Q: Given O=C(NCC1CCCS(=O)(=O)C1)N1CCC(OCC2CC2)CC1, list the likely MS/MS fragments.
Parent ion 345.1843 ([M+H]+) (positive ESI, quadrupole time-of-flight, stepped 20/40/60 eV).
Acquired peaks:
data = [(81.070,5,"C6H9+"),(82.066,2,"C5H8N+"),(84.081,61,"C5H10N+"),(102.092,13,"C5H12NO+"),(110.060,5,"C6H8NO+"),(110.097,6,"C7H12N+"),(128.071,40,"C6H10NO2+"),(138.128,29,"C9H16N+"),(147.048,15,"C6H11O2S+"),(156.139,10,"C9H18NO+"),(164.074,11,"C6H14NO2S+"),(182.118,8,"C10H16NO2+"),(190.054,6,"C7H12NO3S+"),(273.127,20,"C12H21N2O3S+"),(291.138,53,"C12H23N2O4S+"),(345.185,100,"C16H29N2O4S+")]
CCS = 187.4
